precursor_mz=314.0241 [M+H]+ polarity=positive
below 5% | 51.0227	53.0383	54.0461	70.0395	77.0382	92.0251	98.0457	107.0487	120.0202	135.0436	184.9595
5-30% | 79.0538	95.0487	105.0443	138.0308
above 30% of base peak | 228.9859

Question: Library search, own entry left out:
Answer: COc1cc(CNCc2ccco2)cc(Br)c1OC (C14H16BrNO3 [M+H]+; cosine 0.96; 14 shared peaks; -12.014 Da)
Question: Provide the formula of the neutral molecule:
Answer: C10H12BrN5O2
Question: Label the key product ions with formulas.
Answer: 228.9859 C9H10BrO2+, 184.9595 C7H6BrO+, 98.0457 C2H4N5+
Question: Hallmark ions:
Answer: 107.0487 = hydroxybenzyl, 77.0382 = phenyl
Question: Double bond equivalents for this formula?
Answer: 7
Question: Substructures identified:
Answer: methoxy; benzene ring; aryl bromide
Question: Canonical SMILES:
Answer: COc1cc(CNc2nn[nH]n2)cc(Br)c1OC
Question: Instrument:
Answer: Orbitrap ID-X
Question: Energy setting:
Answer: NCE 20/30/60 merged
